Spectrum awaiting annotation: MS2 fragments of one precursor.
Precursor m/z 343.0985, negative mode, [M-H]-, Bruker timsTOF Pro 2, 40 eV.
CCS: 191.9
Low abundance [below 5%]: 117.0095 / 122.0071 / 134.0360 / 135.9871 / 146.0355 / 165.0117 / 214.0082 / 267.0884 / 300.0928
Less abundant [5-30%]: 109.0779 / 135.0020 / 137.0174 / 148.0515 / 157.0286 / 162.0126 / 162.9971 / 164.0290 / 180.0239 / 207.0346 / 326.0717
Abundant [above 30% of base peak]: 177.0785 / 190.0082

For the [M-H]- case the neutral comes to 343.0985 + 1.0073 = 344.1058 Da.
Accurate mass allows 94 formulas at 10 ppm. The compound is C15H16N6O2S (+0.7 ppm, 11 rings plus double bonds).
Diagnostic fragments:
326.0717 C15H12N5O2S-, loss of ammonia (H3N)
300.0928 C14H14N5OS-, loss of isocyanic acid (CHNO)
207.0346 C8H7N4OS-, loss of C7H8N2O
190.0082 C8H4N3OS-, loss of C7H11N3O
164.0290 C7H6N3S-, loss of C8H9N3O2
162.0126 C7H4N3S-, loss of C8H11N3O2
109.0779 C6H9N2-, loss of C9H6N4O2S
Substructures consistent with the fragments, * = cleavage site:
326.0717 *C(=O)c1cc(-c2csc(NC(=O)c3cc(C(C)C)[nH]n3)n2)c[nH]1
300.0928 *c1cc(-c2csc(NC(=O)c3cc(C(C)C)[nH]n3)n2)c[nH]1
207.0346 *Nc1nc(-c2c[nH]c(C(N)=O)c2)cs1
190.0082 *c1nc(-c2c[nH]c(C(N)=O)c2)cs1
So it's s1cc(-c2c[nH]c(C(N)=O)c2)nc1NC(=O)c1cc(C(C)C)[nH]n1, which fits C15H16N6O2S.
